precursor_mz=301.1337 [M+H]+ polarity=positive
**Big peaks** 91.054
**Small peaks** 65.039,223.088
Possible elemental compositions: C20H16N2O (+0.5 ppm), C12H26ClO4P (+2.3 ppm), C11H25ClN2O3S (-3.4 ppm), C9H19ClF2N6O (-4.2 ppm); 20 CHNOPSFCl formulas within 5 ppm
Chemical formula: C20H16N2O
Do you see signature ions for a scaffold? 91.054 = benzyl/tropylium
Contained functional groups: phenol; benzene ring; imidazole
Q: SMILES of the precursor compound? Oc1ccc(-c2nc3ccccc3n2Cc2ccccc2)cc1
Instrument: Orbitrap ID-X
Energy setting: NCE 60%
